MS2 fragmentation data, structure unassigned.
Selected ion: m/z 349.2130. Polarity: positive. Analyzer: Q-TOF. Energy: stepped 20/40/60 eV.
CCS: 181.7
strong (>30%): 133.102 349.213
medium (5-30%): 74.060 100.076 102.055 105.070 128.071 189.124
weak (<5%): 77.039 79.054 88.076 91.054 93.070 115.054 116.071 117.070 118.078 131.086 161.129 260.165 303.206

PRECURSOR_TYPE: [M+H]+. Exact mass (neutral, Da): 348.2049. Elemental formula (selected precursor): C19H29N2O4+. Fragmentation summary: 189.124 C8H17N2O3+; 133.102 C10H13+; 105.070 C8H9+; 102.055 C4H8NO2+; 100.076 C5H10NO+. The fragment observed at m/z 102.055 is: C4H8NO2+. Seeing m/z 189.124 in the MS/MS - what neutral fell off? C11H12O. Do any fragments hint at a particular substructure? 100.076 = methylene-morpholinium, 91.054 = benzyl/tropylium. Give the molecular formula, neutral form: C19H28N2O4. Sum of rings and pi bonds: 7. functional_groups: carboxylic acid; amide; tertiary amine; benzene ring; morpholine. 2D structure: C(C1CN(C(=O)Cc2c(C)cc(C)cc2C)CCO1)N(C)CC(=O)O.
